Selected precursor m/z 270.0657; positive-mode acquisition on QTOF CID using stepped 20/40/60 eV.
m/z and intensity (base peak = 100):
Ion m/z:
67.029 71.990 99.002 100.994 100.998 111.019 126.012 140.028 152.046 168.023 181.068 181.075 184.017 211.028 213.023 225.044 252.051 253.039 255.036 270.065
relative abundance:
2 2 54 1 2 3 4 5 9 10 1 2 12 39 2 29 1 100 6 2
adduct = [M+H]+
neutral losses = H3N (ammonia) to 253.039, CH3NO (formamide (or NH3 + CO)) to 225.044
formula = C9H11N5O3S
smiles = Cn1c(=O)c2[nH]c(SCC(N)=O)nc2n(C)c1=O
